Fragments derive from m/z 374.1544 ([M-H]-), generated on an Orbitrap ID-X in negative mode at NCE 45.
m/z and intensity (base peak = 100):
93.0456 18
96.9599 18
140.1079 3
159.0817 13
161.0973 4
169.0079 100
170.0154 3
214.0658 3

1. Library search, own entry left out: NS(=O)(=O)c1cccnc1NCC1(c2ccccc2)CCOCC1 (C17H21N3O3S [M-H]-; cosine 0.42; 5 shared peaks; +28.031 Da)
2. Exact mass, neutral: 375.1617
3. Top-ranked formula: C19H25N3O3S
4. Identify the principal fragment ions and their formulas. 169.0079 C6H5N2O2S-; 161.0973 C11H13O-; 159.0817 C11H11O-; 93.0456 C5H5N2-
5. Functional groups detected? sulfonamide; benzene ring; pyridine
6. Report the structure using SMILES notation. CN(C)S(=O)(=O)c1ccc(NCC2(c3ccccc3)CCOCC2)nc1
